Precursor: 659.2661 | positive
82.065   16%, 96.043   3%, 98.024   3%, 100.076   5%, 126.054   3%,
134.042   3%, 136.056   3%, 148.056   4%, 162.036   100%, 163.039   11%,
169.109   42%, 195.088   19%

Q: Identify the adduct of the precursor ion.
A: [2M+H]+
Q: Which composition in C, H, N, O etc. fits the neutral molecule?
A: C16H16FN5O2
Q: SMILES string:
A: O=C(c1cc2c(F)cccc2[nH]1)N1CCC(O)(Cn2ccnn2)C1
Q: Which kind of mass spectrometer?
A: Bruker timsTOF Pro 2
Q: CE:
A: 60 eV
Q: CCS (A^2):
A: 233.2
